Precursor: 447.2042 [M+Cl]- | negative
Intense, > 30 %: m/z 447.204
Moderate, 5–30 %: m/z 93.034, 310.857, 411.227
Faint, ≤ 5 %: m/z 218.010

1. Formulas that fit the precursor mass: C23H35F2O2P (+1.3 ppm), C17H37FN4O2S2 (+1.5 ppm), C24H32N2O4 (-3.4 ppm); 33 CHNOPSFCl formulas within 5 ppm
2. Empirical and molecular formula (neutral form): C24H32N2O4
3. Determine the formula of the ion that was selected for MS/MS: C24H32ClN2O4-
4. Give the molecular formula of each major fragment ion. 411.227 C24H31N2O4-, 93.034 C6H5O-
5. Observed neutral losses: ClH (hydrogen chloride) to 411.227
6. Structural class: Benzenoids > Benzene and substituted derivatives > Benzoic acids and derivatives
7. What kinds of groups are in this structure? carboxylic acid; urea; benzene ring
8. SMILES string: O=C(NC1CCC(Oc2ccc(C(=O)O)cc2)CC1)NC12CC3CC(CC(C3)C1)C2
9. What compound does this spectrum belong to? trans-AUCB
10. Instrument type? Orbitrap ID-X
11. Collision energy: stepped or merged NCE 15/20/60
